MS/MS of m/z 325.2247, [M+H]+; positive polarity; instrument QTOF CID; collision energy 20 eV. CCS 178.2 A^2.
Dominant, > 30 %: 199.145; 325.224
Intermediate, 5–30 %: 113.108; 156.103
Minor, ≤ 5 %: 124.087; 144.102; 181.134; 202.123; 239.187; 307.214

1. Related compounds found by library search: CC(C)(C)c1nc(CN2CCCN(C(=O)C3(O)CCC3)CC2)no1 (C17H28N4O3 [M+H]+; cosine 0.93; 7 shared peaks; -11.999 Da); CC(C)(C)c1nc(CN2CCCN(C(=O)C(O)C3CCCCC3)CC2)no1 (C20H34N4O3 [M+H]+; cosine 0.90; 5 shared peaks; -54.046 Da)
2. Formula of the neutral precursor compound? C16H28N4O3
3. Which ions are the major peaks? 199.145 C10H19N2O2+; 156.103 C8H14NO2+; 113.108 C6H13N2+
4. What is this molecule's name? 1-{4-[(5-tert-butyl-1,2,4-oxadiazol-3-yl)methyl]-1,4-diazepan-1-yl}-2-hydroxy-2-methylpropan-1-one
5. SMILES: n1oc(C(C)(C)C)nc1CN1CCCN(C(=O)C(C)(C)O)CC1
